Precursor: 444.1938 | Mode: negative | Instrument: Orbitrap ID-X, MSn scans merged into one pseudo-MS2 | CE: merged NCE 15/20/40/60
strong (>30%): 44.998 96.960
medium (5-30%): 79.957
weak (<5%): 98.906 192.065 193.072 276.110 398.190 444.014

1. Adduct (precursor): [M+HCOO]-
2. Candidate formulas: C22H26FN3O3 (-0.6 ppm), C17H35ClFN3S2 (+2.8 ppm), C15H31F2N5OS2 (+4.5 ppm); 40 CHNOPSFCl formulas within 5 ppm
3. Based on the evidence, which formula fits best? C22H26FN3O3
4. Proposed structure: O=C(NCc1ccc(Oc2cccnc2)c(F)c1)N1CCC(C2CCOCC2)C1
